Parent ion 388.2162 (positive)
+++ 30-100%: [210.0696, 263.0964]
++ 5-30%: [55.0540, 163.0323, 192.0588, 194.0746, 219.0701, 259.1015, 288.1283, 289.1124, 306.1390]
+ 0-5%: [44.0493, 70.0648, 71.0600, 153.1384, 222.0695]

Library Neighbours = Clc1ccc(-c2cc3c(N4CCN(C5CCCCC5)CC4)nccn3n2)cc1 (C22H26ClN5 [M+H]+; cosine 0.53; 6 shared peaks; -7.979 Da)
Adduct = [M+H]+
Candidate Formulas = C20H29N5OS (-0.9 ppm), C21H35Cl2NO (-1.7 ppm), C19H33NO5S (+2.5 ppm), C16H32ClF2N3O3 (-2.8 ppm), C17H30FN5O2S (-3.9 ppm); 28 CHNOPSFCl formulas within 5 ppm
Formula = C20H29N5OS
Name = 2-(4-CYCLOHEXYLPIPERAZINE-1-CARBONYL)-N,N,5-TRIMETHYLTHIENO[3,4-D]PYRIMIDIN-4-AMINE
Smiles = Cc1scc2nc(C(=O)N3CCN(C4CCCCC4)CC3)nc(N(C)C)c12
Instrument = Orbitrap ID-X
Collision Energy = NCE 60%
